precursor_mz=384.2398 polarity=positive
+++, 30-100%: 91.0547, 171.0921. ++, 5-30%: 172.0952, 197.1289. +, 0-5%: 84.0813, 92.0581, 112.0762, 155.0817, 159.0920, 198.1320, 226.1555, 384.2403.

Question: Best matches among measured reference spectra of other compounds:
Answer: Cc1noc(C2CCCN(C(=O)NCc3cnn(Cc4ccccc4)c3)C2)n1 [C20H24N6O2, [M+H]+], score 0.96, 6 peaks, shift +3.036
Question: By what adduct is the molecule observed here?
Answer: [M+H]+
Question: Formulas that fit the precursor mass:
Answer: C18H38FNO2S2 (-0.7 ppm), C21H29N5O2 (+1.0 ppm), C16H29F4N5O (+4.4 ppm), C20H33NO6 (+4.5 ppm), C19H28F3N5 (+7.4 ppm); 34 CHNOPSFCl formulas within 10 ppm
Question: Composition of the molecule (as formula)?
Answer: C21H29N5O2
Question: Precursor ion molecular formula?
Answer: C21H30N5O2+
Question: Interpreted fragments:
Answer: 197.1289 C10H17N2O2+, 171.0921 C11H11N2+, 91.0547 C7H7+, 84.0813 C5H10N+
Question: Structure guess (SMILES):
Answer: c1(CNC(=O)N2CCCC(C(=O)NC(C)C)C2)cnn(Cc2ccccc2)c1
Question: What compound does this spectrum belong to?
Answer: (3R)-N1-[(1-benzyl-1H-pyrazol-4-yl)methyl]-N3-(propan-2-yl)piperidine-1,3-dicarboxamide
Question: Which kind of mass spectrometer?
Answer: Bruker timsTOF Pro 2
Question: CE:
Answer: stepped 20/40/60 eV
Question: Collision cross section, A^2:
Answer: 199.3
